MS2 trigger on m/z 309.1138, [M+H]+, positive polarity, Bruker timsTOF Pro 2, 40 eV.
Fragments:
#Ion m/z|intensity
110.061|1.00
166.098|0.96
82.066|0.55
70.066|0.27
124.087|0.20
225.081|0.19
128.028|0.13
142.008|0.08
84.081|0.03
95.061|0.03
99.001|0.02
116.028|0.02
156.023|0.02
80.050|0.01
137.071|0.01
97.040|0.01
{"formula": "C12H16N6O2S", "groups": "amide; tertiary amine; pyrrolidine", "smiles": "Cc1nc(C2CCCN2CC(=O)Nc2nnc(C)s2)no1"}
